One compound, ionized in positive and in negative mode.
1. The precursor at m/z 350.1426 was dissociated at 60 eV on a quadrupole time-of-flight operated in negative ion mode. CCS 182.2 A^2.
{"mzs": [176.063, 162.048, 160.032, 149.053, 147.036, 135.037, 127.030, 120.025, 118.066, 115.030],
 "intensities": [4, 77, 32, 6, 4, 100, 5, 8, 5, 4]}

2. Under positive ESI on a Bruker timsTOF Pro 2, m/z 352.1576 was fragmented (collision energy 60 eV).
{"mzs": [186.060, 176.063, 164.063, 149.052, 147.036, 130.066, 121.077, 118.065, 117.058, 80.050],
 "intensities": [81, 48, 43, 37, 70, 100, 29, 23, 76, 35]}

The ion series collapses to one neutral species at 351.1499 from 350.1426 as [M-H]-; 351.1503 from 352.1576 as [M+H]+.
Question: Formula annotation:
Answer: C19H18FN5O
Question: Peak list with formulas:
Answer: from the [M-H]- precursor, 162.048 C8H5FN3-, 160.032 C8H3FN3-, 149.053 C8H6FN2-, 127.030 C8H3N2-, 118.066 C8H8N-
Question: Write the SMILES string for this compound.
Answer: CN1C(=O)CC(CNc2ncnc3ccc(F)cc23)C1c1ccncc1
